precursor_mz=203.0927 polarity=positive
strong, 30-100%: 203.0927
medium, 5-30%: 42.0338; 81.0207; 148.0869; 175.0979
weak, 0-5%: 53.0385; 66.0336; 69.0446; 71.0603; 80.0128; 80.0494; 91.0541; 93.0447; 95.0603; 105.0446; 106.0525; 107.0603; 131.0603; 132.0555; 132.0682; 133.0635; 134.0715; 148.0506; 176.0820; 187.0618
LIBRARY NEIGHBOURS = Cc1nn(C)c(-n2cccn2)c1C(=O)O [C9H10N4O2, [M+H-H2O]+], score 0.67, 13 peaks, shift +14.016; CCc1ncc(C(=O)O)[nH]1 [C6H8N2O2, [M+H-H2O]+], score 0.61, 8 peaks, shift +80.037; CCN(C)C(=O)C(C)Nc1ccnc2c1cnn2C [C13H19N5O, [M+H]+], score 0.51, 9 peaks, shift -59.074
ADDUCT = [M+H-H2O]+
FORMULA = C10H12N4O2
PRECURSOR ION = C10H11N4O+
FRAGMENTS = 175.0979 C9H11N4+, 107.0603 C6H7N2+, 69.0446 C3H5N2+
SMILES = Cc1cnn(-c2c(C(=O)O)c(C)nn2C)c1
INSTRUMENT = Orbitrap ID-X, MSn scans merged into one pseudo-MS2
COLLISION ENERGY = merged NCE 20/40/45/60
